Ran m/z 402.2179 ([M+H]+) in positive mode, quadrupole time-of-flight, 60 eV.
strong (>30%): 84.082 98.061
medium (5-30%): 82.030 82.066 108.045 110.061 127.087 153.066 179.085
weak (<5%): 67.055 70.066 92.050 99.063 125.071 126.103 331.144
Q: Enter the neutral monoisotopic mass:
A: 401.2097
Q: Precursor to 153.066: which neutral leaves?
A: C10H23N3O2S
Q: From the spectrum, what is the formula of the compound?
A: C17H31N5O4S
Q: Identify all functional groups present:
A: sulfonamide, urea, piperidine, pyrrolidine
Q: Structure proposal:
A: CS(=O)(=O)NC1CCCN(C(=O)NC2CCCN(C(=O)N3CCCC3)C2)C1
